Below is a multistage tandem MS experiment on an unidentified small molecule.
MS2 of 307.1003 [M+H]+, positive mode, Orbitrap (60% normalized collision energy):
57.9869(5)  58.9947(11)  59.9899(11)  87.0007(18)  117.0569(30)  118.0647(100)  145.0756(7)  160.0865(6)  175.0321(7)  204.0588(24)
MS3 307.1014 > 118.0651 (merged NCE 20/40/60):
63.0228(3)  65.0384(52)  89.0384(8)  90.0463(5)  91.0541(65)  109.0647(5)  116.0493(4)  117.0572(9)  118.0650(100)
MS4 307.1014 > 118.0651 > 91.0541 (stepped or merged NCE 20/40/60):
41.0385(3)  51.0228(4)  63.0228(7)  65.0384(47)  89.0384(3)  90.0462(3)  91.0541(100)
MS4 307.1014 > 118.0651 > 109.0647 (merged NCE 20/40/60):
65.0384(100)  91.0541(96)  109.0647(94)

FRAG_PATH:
C17H15N4S+ -(C9H7N3S)-> C8H8N+ -(CHN)-> C7H7+
Question: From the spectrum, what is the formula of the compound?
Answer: C17H14N4S
Question: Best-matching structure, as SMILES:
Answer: Cc1cccc(-c2nc3n(n2)N=C(c2ccccc2)CS3)c1
